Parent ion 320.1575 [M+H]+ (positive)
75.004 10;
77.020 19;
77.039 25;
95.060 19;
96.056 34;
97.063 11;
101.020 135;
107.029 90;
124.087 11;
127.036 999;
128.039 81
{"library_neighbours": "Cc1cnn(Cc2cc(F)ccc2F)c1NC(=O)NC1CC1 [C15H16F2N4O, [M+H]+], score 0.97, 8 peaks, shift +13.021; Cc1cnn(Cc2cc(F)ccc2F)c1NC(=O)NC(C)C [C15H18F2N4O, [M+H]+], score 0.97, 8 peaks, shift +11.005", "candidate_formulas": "C9H21ClF3N7 (+1.0 ppm), C14H20F3N3O2 (-1.7 ppm), C17H19F2N3O (+1.9 ppm), C14H23F2N3OS (-8.7 ppm); 29 CHNOPSFCl formulas within 10 ppm", "formula": "C17H19F2N3O", "diagnostic_ions": "77.039 = phenyl", "smiles": "Fc1cccc(CN2CCCC(c3noc(C4CC4)n3)C2)c1F", "name": "3-(5-cyclopropyl-1,2,4-oxadiazol-3-yl)-1-[(2,3-difluorophenyl)methyl]piperidine", "instrument": "Bruker timsTOF Pro 2", "collision_energy": "60 eV", "ccs": "176.6"}
